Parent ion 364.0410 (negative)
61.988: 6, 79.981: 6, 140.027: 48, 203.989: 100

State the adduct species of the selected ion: [M+Cl]-. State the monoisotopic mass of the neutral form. 329.0713. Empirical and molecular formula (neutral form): C12H16ClN5O2S. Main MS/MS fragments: 203.989 C7H7ClNO2S-, 79.981 H2NO2S-. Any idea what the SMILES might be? Cc1cc(S(=O)(=O)NCc2nc(N(C)C)n[nH]2)ccc1Cl. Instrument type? Orbitrap ID-X. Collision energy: NCE 60.
